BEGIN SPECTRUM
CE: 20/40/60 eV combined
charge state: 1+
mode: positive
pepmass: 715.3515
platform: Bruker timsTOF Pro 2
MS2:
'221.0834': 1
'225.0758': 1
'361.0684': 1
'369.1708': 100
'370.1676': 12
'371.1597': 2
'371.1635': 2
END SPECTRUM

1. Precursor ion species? [2M+Na]+
2. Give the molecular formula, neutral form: C18H23FN4O2
3. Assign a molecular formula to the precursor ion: C36H46F2N8NaO4+
4. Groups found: amide; tertiary amine; nitrile; benzene ring; piperidine; aryl fluoride
5. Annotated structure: CCN(Cc1ccc(C#N)cc1F)C(=O)CN1CCC(C(N)=O)CC1
